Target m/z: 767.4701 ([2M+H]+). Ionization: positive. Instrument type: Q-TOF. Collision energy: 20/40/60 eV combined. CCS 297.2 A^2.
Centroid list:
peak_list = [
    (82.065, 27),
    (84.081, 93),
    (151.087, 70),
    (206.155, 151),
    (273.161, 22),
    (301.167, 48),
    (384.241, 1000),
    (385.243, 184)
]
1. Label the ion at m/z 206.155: C13H20NO+
2. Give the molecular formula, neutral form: C21H29N5O2
3. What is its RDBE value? 10
4. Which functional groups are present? amide; secondary amine; benzene ring; piperidine
5. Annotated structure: Cc1ccc(OC2CCN(C(=O)c3cn(C4CCNCC4)nn3)CC2)cc1C
